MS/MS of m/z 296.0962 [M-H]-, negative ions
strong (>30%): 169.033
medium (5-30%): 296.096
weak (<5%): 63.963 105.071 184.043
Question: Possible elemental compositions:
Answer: C14H19NO4S (0.0 ppm), C13H17FN3O2P (-2.6 ppm), C9H20ClN5O2S (+2.9 ppm), C10H18F2N3O3P (-6.4 ppm); 32 CHNOPSFCl formulas within 10 ppm
Question: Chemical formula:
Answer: C14H19NO4S
Question: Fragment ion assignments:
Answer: 169.033 C8H9O2S-, 63.963 O2S-
Question: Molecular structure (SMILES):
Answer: CCc1ccccc1S(=O)(=O)N1CCCC1(C)C(=O)O
Question: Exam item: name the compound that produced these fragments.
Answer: (2S)-1-(2-ethylbenzenesulfonyl)-2-methylpyrrolidine-2-carboxylic acid
Question: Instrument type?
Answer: Bruker timsTOF Pro 2
Question: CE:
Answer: 20/40/60 eV combined
Question: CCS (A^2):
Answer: 165.1
